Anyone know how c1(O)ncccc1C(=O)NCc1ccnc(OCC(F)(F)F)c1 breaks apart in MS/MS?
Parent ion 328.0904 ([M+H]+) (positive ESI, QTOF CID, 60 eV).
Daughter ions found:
[68.0497, 131]  [78.0340, 248]  [79.0415, 114]  [80.0497, 175]  [81.0450, 119]  [94.0291, 460]  [95.0608, 778]  [106.0293, 226]  [122.0244, 511]  [123.0560, 999]  [144.0683, 174]  [170.0716, 207]  [171.0554, 90]  [172.0632, 158]  [178.0483, 191]  [180.0559, 102]  [198.0666, 227]  [199.0742, 476]  [226.0611, 155]  [227.0686, 84]
CCS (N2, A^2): 171.7
